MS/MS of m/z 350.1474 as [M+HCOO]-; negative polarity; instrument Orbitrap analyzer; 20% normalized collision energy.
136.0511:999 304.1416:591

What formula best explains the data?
C14H19N5O3
Q: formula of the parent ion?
C15H20N5O5-
Which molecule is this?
5-{[(1-propanoylpyrrolidin-3-yl)carbamoyl]amino}pyridine-2-carboxamide
Compound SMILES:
C1CC(NC(=O)Nc2ccc(C(N)=O)nc2)CN1C(=O)CC
